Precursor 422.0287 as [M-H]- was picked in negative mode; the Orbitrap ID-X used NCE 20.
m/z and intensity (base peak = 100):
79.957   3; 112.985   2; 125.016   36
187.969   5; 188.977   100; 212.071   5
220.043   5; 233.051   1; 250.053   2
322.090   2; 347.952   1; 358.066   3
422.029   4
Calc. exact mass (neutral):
423.0366
Formula, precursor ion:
C19H17ClNO4S2-
Give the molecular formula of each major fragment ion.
220.043 C11H10NO2S-; 188.977 C7H6ClO2S-; 187.969 C7H5ClO2S-; 125.016 C7H6Cl-
Annotate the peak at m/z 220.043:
C11H10NO2S-
Which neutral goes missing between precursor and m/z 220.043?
C8H7ClO2S
Predicted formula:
C19H18ClNO4S2
What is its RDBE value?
11
List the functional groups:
amide, sulfone, benzene ring, furan, thiophene, aryl chloride
Annotated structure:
O=C(NCCc1cccs1)c1ccc(CS(=O)(=O)Cc2ccccc2Cl)o1
